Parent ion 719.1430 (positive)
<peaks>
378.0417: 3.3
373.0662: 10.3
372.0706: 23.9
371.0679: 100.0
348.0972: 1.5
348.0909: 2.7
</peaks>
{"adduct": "[2M+Na]+", "formula": "C16H16N2O5S", "precursor_ion": "C32H32N4NaO10S2+", "instrument": "Bruker timsTOF Pro 2", "collision_energy": "40 eV", "ccs": "266.5"}
